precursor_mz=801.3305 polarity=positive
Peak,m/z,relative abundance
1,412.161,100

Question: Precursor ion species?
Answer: [2M+Na]+
Question: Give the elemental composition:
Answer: C21H22F3N3O
Question: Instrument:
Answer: Bruker timsTOF Pro 2
Question: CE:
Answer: 20 eV
Question: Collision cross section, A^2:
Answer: 274.6
